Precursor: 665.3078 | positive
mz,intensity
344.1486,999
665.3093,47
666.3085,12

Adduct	[2M+Na]+
Formula	C18H19N5O
Precursor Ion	C36H38N10NaO2+
Fragments	344.1486 C18H19N5NaO+
Instrument	Bruker timsTOF Pro 2
Collision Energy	stepped 20/40/60 eV
Ccs	283.5
